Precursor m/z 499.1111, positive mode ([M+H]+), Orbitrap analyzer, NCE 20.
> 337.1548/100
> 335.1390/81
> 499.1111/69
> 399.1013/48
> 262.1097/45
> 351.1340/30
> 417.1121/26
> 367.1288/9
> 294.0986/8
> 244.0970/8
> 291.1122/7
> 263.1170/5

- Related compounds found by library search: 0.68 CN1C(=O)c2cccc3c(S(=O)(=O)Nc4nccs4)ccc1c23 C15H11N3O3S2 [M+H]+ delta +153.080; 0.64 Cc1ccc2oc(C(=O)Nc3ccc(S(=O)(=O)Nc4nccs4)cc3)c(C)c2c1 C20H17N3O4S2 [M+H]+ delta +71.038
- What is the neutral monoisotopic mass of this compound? 498.1032
- Proposed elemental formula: C23H22N4O5S2
- Functional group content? ester, lactam, aniline nitrogen, sulfonamide, benzene ring, thiazole
- Proper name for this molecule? ethyl 2-methyl-5-oxo-1-phenyl-4-[4-(1,3-thiazol-2-ylsulfamoyl)anilino]pyrrole-2-carboxylate
- Annotation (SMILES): C(C)OC(=O)C1(C)C=C(Nc2ccc(S(=O)(=O)Nc3nccs3)cc2)C(=O)N1c1ccccc1
